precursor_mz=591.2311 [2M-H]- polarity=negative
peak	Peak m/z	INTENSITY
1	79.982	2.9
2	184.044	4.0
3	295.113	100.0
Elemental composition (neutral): C14H20N2O3S
Write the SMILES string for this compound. Cc1cc(C)c(S(N)(=O)=O)cc1C(=O)NCC1CCC1
MS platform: Bruker timsTOF Pro 2
Energy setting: 20/40/60 eV combined
Collision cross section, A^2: 235.1
